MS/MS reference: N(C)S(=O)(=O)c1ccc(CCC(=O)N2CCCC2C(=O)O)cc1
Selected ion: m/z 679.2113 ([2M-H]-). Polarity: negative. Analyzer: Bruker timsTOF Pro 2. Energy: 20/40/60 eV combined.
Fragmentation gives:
339.1020 100 (C15H19N2O5S-), 295.1119 4 (C14H19N2O3S-), 224.0390 10 (C10H10NO3S-), 196.0437 2 (C9H10NO2S-), 114.0561 18 (C5H8NO2-)
CCS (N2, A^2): 237.9
